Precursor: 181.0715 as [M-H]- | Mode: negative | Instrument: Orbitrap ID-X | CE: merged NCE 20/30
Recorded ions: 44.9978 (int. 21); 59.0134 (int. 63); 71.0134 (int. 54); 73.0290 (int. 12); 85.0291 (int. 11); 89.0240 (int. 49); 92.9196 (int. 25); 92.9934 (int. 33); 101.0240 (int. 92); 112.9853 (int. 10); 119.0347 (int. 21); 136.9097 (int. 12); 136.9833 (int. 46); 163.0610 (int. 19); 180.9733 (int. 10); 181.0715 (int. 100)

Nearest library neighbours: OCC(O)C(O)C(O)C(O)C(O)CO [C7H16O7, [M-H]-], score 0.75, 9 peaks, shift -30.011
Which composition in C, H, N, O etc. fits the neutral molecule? C6H14O6
Chemical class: Organooxygen compounds / Carbohydrates and carbohydrate conjugates
Where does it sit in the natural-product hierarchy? Carbohydrates; Saccharides
Propose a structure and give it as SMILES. OCC(O)C(O)C(O)C(O)CO
Name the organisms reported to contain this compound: Theonella swinhoei, Aronia melanocarpa, Schefflera bodinieri and 87 more
